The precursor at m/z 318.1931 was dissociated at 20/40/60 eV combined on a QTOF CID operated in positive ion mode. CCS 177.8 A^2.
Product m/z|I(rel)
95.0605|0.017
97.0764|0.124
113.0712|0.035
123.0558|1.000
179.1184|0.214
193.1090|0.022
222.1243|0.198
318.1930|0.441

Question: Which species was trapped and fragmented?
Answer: [M+H]+
Question: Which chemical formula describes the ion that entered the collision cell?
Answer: C16H24N5O2+
Question: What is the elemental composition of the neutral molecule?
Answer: C16H23N5O2
Question: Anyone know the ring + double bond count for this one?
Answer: 8
Question: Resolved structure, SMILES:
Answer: CCc1nnc(CC2CCC(NC(=O)c3c(C)cnn3C)C2)o1
